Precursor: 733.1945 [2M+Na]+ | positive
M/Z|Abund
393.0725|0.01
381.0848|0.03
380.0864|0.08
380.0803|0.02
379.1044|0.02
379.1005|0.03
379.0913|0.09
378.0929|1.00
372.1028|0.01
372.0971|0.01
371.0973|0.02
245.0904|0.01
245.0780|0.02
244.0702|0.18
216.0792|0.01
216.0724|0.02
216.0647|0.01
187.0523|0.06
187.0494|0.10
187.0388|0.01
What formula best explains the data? C15H21N3O3S2. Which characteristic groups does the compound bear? amide; sulfone; thiophene; pyrazole. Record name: N-(1,1-dioxo-1lambda6-thiolan-3-yl)-3-methyl-1-(2-methylpropyl)-1H-thieno[2,3-c]pyrazole-5-carboxamide. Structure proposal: Cc1nn(CC(C)C)c2sc(C(=O)NC3CCS(=O)(=O)C3)cc12. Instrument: Bruker timsTOF Pro 2. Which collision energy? 40 eV. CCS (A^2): 270.1.
